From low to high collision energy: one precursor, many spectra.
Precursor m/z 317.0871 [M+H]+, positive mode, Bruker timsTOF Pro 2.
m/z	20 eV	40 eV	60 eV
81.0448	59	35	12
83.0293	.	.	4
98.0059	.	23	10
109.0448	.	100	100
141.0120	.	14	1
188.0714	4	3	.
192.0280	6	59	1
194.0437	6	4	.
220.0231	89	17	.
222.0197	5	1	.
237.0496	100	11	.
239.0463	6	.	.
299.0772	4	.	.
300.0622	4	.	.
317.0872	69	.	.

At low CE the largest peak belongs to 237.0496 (C11H10FN2OS+); by high CE, 109.0448 (C7H6F+) is largest.
Which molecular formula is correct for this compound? C15H13FN4OS
Identify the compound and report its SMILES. O=C(NCc1cc[nH]n1)c1cnc(Cc2ccc(F)cc2)s1
